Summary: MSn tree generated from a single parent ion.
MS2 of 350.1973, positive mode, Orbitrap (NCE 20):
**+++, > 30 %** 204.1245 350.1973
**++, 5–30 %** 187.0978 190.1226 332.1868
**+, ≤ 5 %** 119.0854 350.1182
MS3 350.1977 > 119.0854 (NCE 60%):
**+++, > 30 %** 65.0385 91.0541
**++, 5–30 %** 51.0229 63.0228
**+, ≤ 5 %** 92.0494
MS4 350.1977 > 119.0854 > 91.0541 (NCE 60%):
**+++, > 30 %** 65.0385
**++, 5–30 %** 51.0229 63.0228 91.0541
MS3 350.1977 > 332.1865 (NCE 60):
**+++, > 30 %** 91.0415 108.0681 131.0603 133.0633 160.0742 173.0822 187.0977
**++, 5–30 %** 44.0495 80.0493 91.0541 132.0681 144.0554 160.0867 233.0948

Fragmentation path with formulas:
C20H24N5O+ -(C11H13N5O)-> C9H11+ -(C2H4)-> C7H7+
C20H24N5O+ -(H2O)-> C20H22N5+
Ionization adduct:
[M+H]+
State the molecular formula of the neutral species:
C20H23N5O
Suggested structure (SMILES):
CCC(C(=O)NCCNc1ccc(-n2cccc2)nn1)c1ccccc1
